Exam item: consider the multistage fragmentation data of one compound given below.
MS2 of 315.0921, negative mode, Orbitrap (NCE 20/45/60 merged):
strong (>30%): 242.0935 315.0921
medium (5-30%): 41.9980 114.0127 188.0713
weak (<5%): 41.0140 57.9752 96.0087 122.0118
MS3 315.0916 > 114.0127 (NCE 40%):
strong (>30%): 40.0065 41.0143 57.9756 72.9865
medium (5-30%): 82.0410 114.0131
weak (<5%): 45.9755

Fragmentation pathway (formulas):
C15H15N4O2S- -(C12H11NO2)-> C3H4N3S-
Question: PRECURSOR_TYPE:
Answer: [M-H]-
Question: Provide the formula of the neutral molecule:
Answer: C15H16N4O2S
Question: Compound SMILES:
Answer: Cc1nnc(NC(=O)C2CC(=O)N(Cc3ccccc3)C2)s1
